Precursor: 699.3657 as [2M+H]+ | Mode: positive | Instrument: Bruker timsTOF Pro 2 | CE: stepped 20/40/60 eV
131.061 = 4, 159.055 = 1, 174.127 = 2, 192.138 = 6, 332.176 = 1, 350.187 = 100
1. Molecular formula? C21H23N3O2
2. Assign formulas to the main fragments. 350.187 C21H24N3O2+; 192.138 C12H18NO+; 131.061 C8H7N2+
3. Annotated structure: O=C(Cc1c[nH]c2ncccc12)N1CCC(c2ccccc2)C(CO)C1
